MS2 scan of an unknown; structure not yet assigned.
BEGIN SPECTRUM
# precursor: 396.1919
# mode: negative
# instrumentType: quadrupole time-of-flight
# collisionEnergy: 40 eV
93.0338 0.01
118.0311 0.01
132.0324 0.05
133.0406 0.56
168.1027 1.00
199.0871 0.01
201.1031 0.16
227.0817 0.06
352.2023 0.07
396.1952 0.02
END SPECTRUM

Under [M-H]-, neutral M equals 396.1919 + 1.0073 = 397.1992 Da.
71 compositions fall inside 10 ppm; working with C22H27N3O4 (-2.5 ppm; RDBE 11).
Peak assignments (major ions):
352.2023 C21H26N3O2-, loss of carbon dioxide (CO2)
227.0817 C13H11N2O2-, loss of C9H15NO2
201.1031 C12H13N2O-, loss of C10H13NO3
168.1027 C9H14NO2-, loss of C13H12N2O2
133.0406 C7H5N2O-, loss of C15H21NO3
Note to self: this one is O=C(O)C1CC2CCCCC2N1C(=O)C1CCN(c2nc3ccccc3o2)CC1, C22H27N3O4.
